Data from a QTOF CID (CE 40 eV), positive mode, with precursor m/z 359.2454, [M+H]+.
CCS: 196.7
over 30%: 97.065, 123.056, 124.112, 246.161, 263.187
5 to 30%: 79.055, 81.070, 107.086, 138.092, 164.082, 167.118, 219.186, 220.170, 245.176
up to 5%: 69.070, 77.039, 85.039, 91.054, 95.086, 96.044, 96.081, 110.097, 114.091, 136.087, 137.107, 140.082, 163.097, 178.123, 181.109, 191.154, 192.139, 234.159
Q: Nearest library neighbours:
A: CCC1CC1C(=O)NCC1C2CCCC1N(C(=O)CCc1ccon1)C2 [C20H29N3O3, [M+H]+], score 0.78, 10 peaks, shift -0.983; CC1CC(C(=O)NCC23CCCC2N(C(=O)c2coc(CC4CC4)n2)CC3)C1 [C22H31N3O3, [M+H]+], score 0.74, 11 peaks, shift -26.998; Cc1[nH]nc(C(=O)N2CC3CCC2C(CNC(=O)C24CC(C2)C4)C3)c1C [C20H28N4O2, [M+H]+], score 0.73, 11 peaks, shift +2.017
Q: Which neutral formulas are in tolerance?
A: C13H30N10S (+1.6 ppm), C14H32F2N4O4 (-2.9 ppm), C20H30N4O2 (+3.5 ppm), C17H34ClF3N2 (+5.2 ppm), C19H34O6 (+7.2 ppm); 22 CHNOPSFCl formulas within 10 ppm
Q: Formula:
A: C20H30N4O2
Q: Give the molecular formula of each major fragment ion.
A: 263.187 C14H23N4O+; 124.112 C8H14N+; 123.056 C6H7N2O+
Q: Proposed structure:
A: CCC1CC1C(=O)N1CC2(CCC2)CC1CNC(=O)c1c(C)cnn1C
